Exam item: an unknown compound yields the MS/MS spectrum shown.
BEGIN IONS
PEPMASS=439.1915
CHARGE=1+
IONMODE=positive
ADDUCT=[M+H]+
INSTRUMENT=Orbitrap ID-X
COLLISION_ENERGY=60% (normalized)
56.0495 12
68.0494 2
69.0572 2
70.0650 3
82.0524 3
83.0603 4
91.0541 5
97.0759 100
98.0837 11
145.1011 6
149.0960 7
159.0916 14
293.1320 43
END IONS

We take [M+H]+, so the intact neutral weighs 439.1915 - 1.0073 = 438.1842 Da.
formula_candidates=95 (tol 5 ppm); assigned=C22H26N6O2S; error=+1.0 ppm; rdbe=13
Proposed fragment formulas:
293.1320 C15H21N2O2S+, loss of C7H6N4
98.0837 C5H10N2+, loss of C17H17N4O2S
97.0759 C5H9N2+, loss of C17H18N4O2S
91.0541 C7H7+, loss of C15H20N6O2S; benzyl/tropylium
83.0603 C4H7N2+, loss of C18H20N4O2S
82.0524 C4H6N2+, loss of C18H21N4O2S
56.0495 C3H6N+, loss of C19H21N5O2S
Structural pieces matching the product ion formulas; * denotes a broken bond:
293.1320 *CN1CCN(S(=O)(=O)c2ccc3c(c2)CCCC3)CC1
98.0837 *CN1CCN(*)CC1
97.0759 *CN1CCN(*)CC1
83.0603 *N1CCN(*)CC1
Correct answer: N1(Cc2nnnn2-c2ccccc2)CCN(S(=O)(=O)c2ccc3c(c2)CCCC3)CC1 with formula C22H26N6O2S
